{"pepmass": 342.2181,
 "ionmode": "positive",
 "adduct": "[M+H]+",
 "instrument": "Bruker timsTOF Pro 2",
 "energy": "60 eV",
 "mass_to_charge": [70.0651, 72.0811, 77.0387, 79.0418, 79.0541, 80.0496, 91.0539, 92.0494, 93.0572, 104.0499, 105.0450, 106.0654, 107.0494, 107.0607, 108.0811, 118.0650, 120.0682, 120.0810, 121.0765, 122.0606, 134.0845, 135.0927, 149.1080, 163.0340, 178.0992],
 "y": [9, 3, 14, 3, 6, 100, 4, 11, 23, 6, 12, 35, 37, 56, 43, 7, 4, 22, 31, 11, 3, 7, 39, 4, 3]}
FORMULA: C20H27N3O2
RDBE: 9
GROUPS: urea; benzene ring; pyridine
SMILES: CCC(c1ccncc1)N(C)C(=O)NCc1cccc(OC(C)C)c1
